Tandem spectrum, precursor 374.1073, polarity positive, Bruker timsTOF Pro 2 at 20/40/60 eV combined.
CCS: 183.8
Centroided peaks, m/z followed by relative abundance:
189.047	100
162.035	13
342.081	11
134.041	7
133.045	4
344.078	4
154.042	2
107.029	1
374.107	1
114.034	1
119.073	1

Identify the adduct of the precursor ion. [M+H]+
Theoretical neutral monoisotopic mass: 373.0993
Composition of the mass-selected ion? C19H18ClFN3O2+
Q: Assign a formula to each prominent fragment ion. 342.081 C18H14ClFN3O+
m/z 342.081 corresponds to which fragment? C18H14ClFN3O+
Neutral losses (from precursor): CH4O (methanol) to 342.081
Formula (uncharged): C19H17ClFN3O2
How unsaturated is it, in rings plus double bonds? 12
Functional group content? amide; methoxy; benzene ring; pyrazole; aryl fluoride; aryl chloride
SMILES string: COC(CNC(=O)c1c[nH]nc1-c1ccccc1F)c1cccc(Cl)c1
Identify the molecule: N-[2-(3-chlorophenyl)-2-methoxyethyl]-3-(2-fluorophenyl)-1H-pyrazole-4-carboxamide
